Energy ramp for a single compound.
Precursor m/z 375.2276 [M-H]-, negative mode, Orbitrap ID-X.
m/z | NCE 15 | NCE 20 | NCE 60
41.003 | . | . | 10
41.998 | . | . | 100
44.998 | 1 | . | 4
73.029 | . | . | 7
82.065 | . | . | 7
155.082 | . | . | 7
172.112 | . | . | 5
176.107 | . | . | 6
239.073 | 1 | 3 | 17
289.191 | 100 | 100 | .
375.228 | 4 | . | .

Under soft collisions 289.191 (C17H25N2O2-) leads; under hard collisions 41.998 (CNO-) leads.
{"fragments": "289.191 C17H25N2O2-; 41.998 CNO-; 41.003 C2HO-", "formula": "C21H32N2O4", "smiles": "COC(=O)CCNC(=O)C(CC(C)C)NC(=O)c1ccc(C(C)(C)C)cc1"}
